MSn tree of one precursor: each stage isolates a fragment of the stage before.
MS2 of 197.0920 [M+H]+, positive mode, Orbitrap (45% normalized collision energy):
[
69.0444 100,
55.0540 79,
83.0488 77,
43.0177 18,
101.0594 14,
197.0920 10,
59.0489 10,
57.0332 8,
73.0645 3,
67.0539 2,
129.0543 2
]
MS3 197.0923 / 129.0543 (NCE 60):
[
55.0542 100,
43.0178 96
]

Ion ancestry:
C9H13N2O3+, minus C3H4N2 gives C6H9O3+
Formula	C9H12N2O3
Smiles	O=C(O)C1CCC(Cn2ccnc2)O1
